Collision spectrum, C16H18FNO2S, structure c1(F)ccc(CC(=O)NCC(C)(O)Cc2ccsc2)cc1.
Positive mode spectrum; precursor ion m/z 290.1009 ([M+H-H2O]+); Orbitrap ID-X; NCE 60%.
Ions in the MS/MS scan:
HIGH: 97.0102 [C5H5S+]; 109.0443 [C7H6F+]; 137.0414 [C8H9S+]
MID: 44.9791; 58.9946; 70.0647 [C4H8N+]; 91.0539 [C7H7+]; 93.0695 [C7H9+]; 103.0537 [C8H7+]; 104.0616; 135.0257 [C8H7S+]
LOW: 53.0383 [C4H5+]; 81.0331
